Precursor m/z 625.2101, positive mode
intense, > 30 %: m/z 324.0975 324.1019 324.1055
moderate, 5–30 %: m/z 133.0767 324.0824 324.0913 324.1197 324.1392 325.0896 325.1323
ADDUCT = [2M+Na]+
FORMULA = C12H19N3O4S
SMILES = C1CC(C(=O)O)N(S(=O)(=O)c2c[nH]c(C(C)C)n2)C1C
INSTRUMENT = Bruker timsTOF Pro 2
COLLISION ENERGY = 40 eV
CCS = 234.8
